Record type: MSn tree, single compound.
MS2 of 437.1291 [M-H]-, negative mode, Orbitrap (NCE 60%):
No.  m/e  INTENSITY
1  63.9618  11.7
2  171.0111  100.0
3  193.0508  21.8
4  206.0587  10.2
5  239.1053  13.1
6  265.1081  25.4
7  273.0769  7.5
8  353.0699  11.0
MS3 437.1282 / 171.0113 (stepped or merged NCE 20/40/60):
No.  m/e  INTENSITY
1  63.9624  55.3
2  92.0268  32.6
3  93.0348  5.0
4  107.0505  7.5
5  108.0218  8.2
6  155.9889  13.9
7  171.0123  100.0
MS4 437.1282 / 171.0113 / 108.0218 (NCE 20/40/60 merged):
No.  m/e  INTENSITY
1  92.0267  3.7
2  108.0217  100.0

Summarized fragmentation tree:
C22H21N4O4S-, minus C15H14N4O gives C7H7O3S-
Q: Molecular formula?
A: C22H22N4O4S
Q: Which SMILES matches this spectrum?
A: COc1ccc(S(=O)(=O)c2c(N)n(CC3CCCO3)c3nc4ccccc4nc23)cc1
